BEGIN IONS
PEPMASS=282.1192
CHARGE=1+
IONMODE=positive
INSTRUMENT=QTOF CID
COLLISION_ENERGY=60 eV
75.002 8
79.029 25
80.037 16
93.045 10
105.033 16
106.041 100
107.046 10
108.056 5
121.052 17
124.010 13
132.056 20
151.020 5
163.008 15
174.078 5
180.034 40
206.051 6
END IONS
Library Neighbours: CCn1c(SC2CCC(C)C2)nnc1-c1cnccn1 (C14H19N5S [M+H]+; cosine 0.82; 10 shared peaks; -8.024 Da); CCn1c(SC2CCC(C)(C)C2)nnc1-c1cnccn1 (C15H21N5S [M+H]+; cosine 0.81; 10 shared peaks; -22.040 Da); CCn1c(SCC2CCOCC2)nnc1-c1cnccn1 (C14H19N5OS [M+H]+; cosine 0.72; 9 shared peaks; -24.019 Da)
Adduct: [M+H]+
Neutral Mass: 281.1110
Candidate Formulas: C13H22Cl2FN (+2.1 ppm), C12H16FN5S (+3.1 ppm), C14H14F3N3 (-7.3 ppm); 20 CHNOPSFCl formulas within 10 ppm
Formula: C12H16FN5S
Fragments: 180.034 C6H6N5S+, 80.037 C4H4N2+, 79.029 C4H3N2+
Rdbe: 7
Smiles: CCn1c(SCC(C)(C)F)nnc1-c1cnccn1
